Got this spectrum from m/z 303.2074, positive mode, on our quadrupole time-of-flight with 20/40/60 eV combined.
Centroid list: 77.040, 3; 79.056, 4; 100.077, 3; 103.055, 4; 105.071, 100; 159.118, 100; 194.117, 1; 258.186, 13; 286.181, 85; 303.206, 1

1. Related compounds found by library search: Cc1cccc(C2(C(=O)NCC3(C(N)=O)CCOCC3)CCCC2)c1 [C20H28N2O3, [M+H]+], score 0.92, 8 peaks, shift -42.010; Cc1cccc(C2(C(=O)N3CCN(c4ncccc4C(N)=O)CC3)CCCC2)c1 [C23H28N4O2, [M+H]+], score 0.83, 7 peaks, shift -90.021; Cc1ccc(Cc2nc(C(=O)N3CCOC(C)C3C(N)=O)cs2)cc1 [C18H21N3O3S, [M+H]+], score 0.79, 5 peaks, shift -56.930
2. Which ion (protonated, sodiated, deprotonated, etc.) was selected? [M+H]+
3. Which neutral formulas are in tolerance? C11H26N8S (0.0 ppm), C18H26N2O2 (+2.3 ppm), C8H24F2N8O2 (+3.6 ppm), C15H30N2O2S (-8.9 ppm); 11 CHNOPSFCl formulas within 10 ppm
4. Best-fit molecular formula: C18H26N2O2
5. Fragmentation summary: 286.181 C18H24NO2+, 159.118 C12H15+, 105.071 C8H9+
6. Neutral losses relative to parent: H3N (ammonia) to 286.181
7. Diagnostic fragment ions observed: 77.040 = phenyl
8. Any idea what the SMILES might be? Cc1cccc(C2(C(=O)NCC(C)(C)C(N)=O)CCCC2)c1
9. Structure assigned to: 2,2-dimethyl-3-{[1-(3-methylphenyl)cyclopentyl]formamido}propanamide
